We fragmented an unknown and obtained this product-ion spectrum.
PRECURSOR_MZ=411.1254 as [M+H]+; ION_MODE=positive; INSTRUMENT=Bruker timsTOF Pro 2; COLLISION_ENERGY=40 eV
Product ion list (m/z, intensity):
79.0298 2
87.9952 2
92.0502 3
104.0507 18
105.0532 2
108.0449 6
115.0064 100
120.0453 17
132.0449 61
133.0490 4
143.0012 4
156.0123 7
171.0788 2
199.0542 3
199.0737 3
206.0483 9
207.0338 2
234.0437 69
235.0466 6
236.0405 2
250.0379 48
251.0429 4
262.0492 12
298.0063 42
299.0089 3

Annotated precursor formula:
C18H24ClN4O3S+
For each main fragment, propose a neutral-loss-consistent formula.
234.0437 C11H9ClN3O+, 206.0483 C10H9ClN3+, 156.0123 C6H6NO2S+, 143.0012 C5H4ClN2O+, 132.0449 C8H6NO+, 120.0453 C7H6NO+, 115.0064 C4H4ClN2+, 104.0507 C7H6N+
Anyone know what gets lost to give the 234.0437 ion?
C7H15NO2S
What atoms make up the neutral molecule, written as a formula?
C18H23ClN4O3S
Structural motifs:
amide, sulfonamide, benzene ring, pyrazole, aryl chloride
Structure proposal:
CN(C1CCCCC1)S(=O)(=O)c1ccc(NC(=O)Cn2cc(Cl)cn2)cc1
